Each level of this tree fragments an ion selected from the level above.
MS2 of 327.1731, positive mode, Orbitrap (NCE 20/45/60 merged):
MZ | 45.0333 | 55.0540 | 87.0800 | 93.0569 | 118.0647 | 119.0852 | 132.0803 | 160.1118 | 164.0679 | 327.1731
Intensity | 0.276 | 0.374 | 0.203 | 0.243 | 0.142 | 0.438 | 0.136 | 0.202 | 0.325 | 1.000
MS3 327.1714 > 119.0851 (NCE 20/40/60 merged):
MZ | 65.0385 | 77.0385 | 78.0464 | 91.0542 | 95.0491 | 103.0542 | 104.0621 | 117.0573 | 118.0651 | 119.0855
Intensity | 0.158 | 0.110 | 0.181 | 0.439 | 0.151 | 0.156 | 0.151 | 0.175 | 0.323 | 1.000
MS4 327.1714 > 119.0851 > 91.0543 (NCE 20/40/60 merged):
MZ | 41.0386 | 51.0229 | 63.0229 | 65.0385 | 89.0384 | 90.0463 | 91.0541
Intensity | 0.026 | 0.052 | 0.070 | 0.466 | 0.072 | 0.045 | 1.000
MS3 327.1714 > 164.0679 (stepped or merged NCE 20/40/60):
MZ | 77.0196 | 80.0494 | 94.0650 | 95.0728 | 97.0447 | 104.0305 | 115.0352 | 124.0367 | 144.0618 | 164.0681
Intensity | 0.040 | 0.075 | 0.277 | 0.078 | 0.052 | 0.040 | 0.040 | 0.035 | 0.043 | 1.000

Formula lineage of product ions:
C16H27N2O3S+ -(C7H16N2O3S)-> C9H11+ -(C2H4)-> C7H7+
1. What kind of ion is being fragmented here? [M+H]+
2. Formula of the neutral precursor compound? C16H26N2O3S
3. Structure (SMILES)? COCC(C)CS(=O)(=O)N1CCCC1CCc1ccccn1
